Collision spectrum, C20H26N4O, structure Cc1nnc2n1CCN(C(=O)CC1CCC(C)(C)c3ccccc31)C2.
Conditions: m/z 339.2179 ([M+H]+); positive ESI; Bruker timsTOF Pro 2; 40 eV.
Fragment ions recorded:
STRONG (> 30 %): 117.0703 [C9H9+] / 139.0984 [C6H11N4+] / 159.1173 [C12H15+] / 339.2185 [C20H27N4O+]
MEDIUM (5–30 %): 96.0561 [C4H6N3+] / 137.0827 [C6H9N4+] / 181.1090 [C8H13N4O+]
WEAK (≤ 5 %): 131.0860 [C10H11+]
